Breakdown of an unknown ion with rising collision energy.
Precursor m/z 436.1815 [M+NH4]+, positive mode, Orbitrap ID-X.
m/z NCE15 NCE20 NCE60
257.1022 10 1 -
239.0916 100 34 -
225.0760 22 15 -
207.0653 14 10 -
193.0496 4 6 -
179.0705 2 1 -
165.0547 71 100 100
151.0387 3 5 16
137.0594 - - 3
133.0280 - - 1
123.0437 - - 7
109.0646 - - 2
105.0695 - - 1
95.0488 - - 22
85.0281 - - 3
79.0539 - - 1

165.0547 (C9H9O3+) becomes the base peak at high energy, while 239.0916 (C12H15O5+) holds that role at low energy.
1. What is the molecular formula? C18H26O11
2. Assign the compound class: Lipids and lipid-like molecules > Prenol lipids > Terpene glycosides
3. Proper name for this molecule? oleoside dimethyl ester
4. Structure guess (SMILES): CC=C1C(OC2OC(CO)C(O)C(O)C2O)OC=C(C(=O)OC)C1CC(=O)OC
